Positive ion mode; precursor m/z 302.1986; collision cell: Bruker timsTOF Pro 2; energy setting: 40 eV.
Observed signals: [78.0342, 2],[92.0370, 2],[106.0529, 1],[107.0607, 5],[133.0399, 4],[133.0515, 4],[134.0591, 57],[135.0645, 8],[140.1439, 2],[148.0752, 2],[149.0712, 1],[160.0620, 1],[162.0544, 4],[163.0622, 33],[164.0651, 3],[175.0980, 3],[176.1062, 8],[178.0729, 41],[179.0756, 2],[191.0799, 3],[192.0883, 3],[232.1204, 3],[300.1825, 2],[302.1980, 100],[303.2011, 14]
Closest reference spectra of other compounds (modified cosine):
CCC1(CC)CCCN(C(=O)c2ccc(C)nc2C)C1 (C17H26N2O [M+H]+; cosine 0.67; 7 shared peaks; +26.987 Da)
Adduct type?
[M+H]+
Suggest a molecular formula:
C16H23N5O
Q: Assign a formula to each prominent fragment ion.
191.0799 C8H9N5O+; 178.0729 C7H8N5O+; 163.0622 C7H7N4O+; 162.0544 C7H6N4O+; 133.0515 C6H5N4+
Equivalents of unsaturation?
8
Deduced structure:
Cn1nnc2cc(C(=O)NCC(C)(C)C3CCCC3)cnc21
Compound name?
N-(2-cyclopentyl-2-methylpropyl)-3-methyl-3H-[1,2,3]triazolo[4,5-b]pyridine-6-carboxamide
